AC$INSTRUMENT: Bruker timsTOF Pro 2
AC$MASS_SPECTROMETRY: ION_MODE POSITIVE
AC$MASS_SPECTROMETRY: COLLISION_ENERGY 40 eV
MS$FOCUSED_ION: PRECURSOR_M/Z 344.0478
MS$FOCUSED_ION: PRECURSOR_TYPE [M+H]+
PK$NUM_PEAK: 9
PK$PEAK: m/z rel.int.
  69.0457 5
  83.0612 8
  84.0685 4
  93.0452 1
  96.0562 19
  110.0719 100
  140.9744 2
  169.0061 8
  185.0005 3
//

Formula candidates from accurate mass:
C13H14ClN3O4S (+3.4 ppm), C9H12F3N5O2S2 (+6.0 ppm), C19H9ClF3N (+8.6 ppm), C10H16Cl2FN5OS (-9.2 ppm); 115 CHNOPSFCl formulas within 10 ppm
Formula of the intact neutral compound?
C13H14ClN3O4S
Parent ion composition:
C13H15ClN3O4S+
Label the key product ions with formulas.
110.0719 C5H8N3+, 96.0562 C4H6N3+, 83.0612 C4H7N2+, 69.0457 C3H5N2+
Write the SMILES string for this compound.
CN(c1cnn(C)c1)S(=O)(=O)c1cc2c(cc1Cl)OCCO2
